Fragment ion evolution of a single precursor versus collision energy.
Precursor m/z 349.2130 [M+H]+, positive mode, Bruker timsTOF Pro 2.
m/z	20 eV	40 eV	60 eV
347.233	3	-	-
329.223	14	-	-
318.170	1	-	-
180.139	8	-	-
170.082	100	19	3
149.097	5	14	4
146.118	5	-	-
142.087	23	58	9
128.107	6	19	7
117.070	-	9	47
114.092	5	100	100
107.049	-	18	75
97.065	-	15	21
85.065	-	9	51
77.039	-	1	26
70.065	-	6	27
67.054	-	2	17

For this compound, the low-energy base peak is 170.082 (C8H12NO3+) and the high-energy base peak is 114.092 (C6H12NO+).
{"fragments": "170.082 C8H12NO3+, 149.097 C10H13O+, 142.087 C7H12NO2+, 128.107 C7H14NO+, 117.070 C9H9+, 114.092 C6H12NO+, 107.049 C7H7O+, 97.065 C6H9O+", "formula": "C19H28N2O4", "smiles": "CC(C)Oc1cccc(CN(C)C(=O)CN2CCCCC(O)C2=O)c1"}
